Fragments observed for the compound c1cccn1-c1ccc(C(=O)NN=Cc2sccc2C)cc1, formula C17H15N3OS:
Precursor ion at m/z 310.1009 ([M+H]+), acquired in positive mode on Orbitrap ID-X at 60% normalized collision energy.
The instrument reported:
m/z|RA
185.0710|4
170.0600|61
169.0759|2
168.0683|2
160.0756|8
146.0599|3
144.0806|10
142.0650|100
141.0571|6
124.0213|10
118.0648|3
117.0696|2
115.0540|50
97.0103|12
80.0491|63
53.0384|2
